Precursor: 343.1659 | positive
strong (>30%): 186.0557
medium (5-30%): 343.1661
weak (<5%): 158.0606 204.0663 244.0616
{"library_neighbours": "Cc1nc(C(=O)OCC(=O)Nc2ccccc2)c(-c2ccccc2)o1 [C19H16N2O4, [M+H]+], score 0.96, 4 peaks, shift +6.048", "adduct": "[M+H]+", "candidate_formulas": "C19H22N2O4 (+1.9 ppm), C9H20F6N6O (-4.8 ppm), C16H32ClFS2 (-9.3 ppm); 56 CHNOPSFCl formulas within 10 ppm", "formula": "C19H22N2O4", "precursor_ion": "C19H23N2O4+", "fragments": "186.0557 C11H8NO2+", "smiles": "Cc1nc(C(=O)OCC(=O)NC2CCCCC2)c(-c2ccccc2)o1", "instrument": "Bruker timsTOF Pro 2", "collision_energy": "20 eV", "ccs": "188.7"}
